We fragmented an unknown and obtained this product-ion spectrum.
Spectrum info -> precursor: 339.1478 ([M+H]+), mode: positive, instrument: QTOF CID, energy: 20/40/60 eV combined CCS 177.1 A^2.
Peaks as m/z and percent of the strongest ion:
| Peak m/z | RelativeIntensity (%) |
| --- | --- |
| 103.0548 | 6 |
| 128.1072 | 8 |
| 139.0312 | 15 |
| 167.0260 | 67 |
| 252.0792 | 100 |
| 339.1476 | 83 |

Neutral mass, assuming [M+H]+: 339.1478 - 1.0073 = 338.1405 Da.
54 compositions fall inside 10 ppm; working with C17H23ClN2O3 (+2.4 ppm; RDBE 7).
Key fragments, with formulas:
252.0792 C13H15ClNO2+, loss of morpholine (C4H9NO)
167.0260 C9H8ClO+, loss of C8H16N2O2
139.0312 C8H8Cl+, loss of C9H16N2O3
128.1072 C7H14NO+, loss of C10H10ClNO2
103.0548 C8H7+, loss of C9H17ClN2O3
Structure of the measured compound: 2-(5-chloro-2,3-dihydro-1-benzofuran-7-yl)-N-[1-(morpholin-4-yl)propan-2-yl]acetamide, C17H23ClN2O3, CC(CN1CCOCC1)NC(=O)Cc1cc(Cl)cc2c1OCC2.
